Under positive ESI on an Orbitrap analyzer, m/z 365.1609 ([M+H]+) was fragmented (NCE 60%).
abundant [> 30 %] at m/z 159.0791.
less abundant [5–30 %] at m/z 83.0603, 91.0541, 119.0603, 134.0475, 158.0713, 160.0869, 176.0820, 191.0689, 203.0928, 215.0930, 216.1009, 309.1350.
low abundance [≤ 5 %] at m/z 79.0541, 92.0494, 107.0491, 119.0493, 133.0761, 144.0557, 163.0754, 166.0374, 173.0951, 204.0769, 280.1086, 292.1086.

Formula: C20H20N4O3. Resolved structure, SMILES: Cc1nccn1-c1ccnc(C(=O)NCCc2ccc3c(c2)OCCO3)c1.
